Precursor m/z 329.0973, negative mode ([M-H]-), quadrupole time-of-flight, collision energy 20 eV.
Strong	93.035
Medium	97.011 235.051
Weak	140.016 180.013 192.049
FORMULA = C17H18N2O3S
FRAGMENTS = 140.016 C6H6NOS-, 97.011 C5H5S-, 93.035 C6H5O-
SMILES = Cc1ccc(C(=O)NCC(=O)N2CC(Oc3ccccc3)C2)s1
